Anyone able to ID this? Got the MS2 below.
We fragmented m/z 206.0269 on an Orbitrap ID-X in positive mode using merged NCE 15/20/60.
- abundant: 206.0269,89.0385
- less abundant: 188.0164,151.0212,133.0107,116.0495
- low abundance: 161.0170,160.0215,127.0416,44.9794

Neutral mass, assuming [M+H]+: 206.0269 - 1.0073 = 205.0196 Da.
Entry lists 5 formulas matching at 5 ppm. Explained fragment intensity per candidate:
C10H7NO2S -0.6 ppm, 98%
C4H6F3NO5 -0.9 ppm, 37%
C5H8ClN5S +3.6 ppm, 2%
C7H5F2NO4 +4.7 ppm, 40%
Assigning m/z 160.0215 as C9H6NS+ works for C10H7NO2S; the same peak has no subformula in C7H5F2NO4.
Of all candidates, C10H7NO2S explains the product ions best (-0.6 ppm, RDBE 8).
Product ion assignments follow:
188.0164 C10H6NOS+, loss of water (H2O)
160.0215 C9H6NS+, loss of formic acid (or H2O + CO) (CH2O2)
Parts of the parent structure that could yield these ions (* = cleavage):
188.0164 *C(=O)c1ncsc1-c1ccccc1
160.0215 *c1ncsc1-c1ccccc1
Formula C10H7NO2S - structure O=C(O)c1ncsc1-c1ccccc1.
